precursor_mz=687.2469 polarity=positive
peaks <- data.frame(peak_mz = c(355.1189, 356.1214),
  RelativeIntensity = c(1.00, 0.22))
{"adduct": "[2M+Na]+", "formula": "C16H17FN4O3", "instrument": "Bruker timsTOF Pro 2", "collision_energy": "40 eV", "ccs": "244.2"}
